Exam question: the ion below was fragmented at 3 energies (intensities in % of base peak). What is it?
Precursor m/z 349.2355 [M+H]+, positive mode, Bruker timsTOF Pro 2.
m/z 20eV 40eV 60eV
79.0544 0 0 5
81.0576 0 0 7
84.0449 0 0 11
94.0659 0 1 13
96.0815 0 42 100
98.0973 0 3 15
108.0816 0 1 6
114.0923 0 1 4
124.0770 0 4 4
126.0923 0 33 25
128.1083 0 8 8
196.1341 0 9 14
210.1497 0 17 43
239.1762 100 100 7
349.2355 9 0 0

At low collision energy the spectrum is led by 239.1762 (C13H23N2O2+); at high energy, 96.0815 (C6H10N+) takes over.
fragments: 239.1762 C13H23N2O2+; 210.1497 C12H20NO2+; 196.1341 C11H18NO2+; 126.0923 C7H12NO+; 98.0973 C6H12N+; 96.0815 C6H10N+; 94.0659 C6H8N+; 84.0449 C4H6NO+
formula: C17H28N6O2
smiles: CC1CN(C(=O)C2CCN(Cc3nnnn3C3CC3)CC2)CC(C)O1
